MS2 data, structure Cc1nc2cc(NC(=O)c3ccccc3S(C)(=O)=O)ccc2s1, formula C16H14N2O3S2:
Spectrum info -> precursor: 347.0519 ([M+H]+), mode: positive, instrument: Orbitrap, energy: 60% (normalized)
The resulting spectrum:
81.0330 5
91.0537 4
104.0253 2 C7H4O+
109.0102 2 C6H5S+
109.0279 6
121.0279 4
138.0307 2
151.9921 6 C7H4O2S+
152.9999 3 C7H5O2S+
183.0106 100 C8H7O3S+
191.0269 9 C9H7N2OS+
267.0584 13 C15H11N2OS+
